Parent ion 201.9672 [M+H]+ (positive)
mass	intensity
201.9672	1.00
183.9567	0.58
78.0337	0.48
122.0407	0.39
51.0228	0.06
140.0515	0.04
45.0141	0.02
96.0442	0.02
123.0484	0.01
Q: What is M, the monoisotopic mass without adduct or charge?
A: 200.9597
Q: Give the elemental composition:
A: C5H5BBrNO2
Q: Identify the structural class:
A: Halopyridines
Q: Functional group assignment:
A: pyridine, aryl bromide
Q: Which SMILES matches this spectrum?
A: OB(O)c1ccc(Br)nc1
Q: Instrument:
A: Orbitrap ID-X
Q: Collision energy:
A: merged NCE 20/45/60
